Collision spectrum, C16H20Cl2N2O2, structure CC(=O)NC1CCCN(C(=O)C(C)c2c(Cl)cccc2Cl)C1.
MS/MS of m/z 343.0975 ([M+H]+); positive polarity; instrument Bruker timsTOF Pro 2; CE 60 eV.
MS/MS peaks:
big peaks | 84.0808 [C5H10N+] 101.0389 [C8H5+] 102.0467 [C8H6+] 137.0157 [C8H6Cl+] 172.9923 [C8H7Cl2+]
mid-size peaks | 75.0229 [C6H3+] 126.0915 [C7H12NO+]
small peaks | 129.0455
